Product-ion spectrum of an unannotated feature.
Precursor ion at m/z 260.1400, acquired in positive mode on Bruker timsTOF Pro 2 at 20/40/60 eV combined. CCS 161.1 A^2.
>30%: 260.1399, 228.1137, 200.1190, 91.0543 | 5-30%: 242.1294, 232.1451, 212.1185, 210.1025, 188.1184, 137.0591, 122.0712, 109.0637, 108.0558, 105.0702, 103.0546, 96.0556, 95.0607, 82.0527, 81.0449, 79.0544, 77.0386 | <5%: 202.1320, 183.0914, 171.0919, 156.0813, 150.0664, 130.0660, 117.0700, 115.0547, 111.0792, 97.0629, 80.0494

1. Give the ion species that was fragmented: [M+H]+
2. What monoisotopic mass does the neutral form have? 259.1321
3. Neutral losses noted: H2O (water) to 242.1294; CH4O (methanol) to 228.1137
4. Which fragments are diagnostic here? 91.0543 = benzyl/tropylium; 77.0386 = phenyl
5. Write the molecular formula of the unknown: C14H17N3O2
6. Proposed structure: c1ccc(CCc2cc(NC(=O)COC)[nH]n2)cc1
